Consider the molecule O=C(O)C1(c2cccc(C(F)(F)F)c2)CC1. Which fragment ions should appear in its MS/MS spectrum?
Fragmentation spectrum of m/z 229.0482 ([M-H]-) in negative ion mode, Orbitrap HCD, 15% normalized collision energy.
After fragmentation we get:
41.003 6
145.026 8
171.042 4
185.058 100
187.037 34
229.047 28
